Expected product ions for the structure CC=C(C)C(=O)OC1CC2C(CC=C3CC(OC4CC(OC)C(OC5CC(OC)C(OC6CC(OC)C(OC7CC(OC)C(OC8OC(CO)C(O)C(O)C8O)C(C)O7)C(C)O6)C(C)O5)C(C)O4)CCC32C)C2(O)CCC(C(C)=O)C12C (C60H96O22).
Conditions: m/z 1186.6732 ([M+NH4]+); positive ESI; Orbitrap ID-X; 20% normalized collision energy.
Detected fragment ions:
S, above 30% of base peak:
95.049; 97.065; 113.059; 145.086; 225.112; 313.217
M, 5-30%:
275.113; 295.206
